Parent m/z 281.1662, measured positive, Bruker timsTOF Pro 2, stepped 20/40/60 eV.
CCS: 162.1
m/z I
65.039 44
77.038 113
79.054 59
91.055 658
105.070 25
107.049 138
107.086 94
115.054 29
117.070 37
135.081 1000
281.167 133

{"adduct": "[M+H]+", "formula": "C15H21FN2O2", "smiles": "CCOc1ccccc1CN(C)C(=O)C1(F)CCNC1"}
